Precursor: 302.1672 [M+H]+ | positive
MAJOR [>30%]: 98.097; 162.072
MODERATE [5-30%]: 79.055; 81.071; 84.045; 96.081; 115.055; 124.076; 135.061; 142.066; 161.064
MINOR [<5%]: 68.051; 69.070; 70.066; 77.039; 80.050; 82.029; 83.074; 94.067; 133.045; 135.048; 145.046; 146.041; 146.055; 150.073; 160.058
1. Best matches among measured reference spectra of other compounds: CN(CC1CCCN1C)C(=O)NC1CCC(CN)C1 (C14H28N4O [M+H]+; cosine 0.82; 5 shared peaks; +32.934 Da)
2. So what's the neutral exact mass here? 301.1590
3. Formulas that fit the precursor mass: C17H20FN3O (+2.9 ppm), C11H22F3N3O3 (-4.7 ppm), C9H24FN5O3S (+5.1 ppm), C12H26F2NO3P (-6.4 ppm); 20 CHNOPSFCl formulas within 10 ppm
4. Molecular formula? C17H20FN3O
5. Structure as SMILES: C=CCN(C(=O)NCCc1c[nH]c2ccc(F)cc12)C1CC1
6. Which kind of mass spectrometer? Bruker timsTOF Pro 2
7. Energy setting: 40 eV
8. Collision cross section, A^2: 164.5
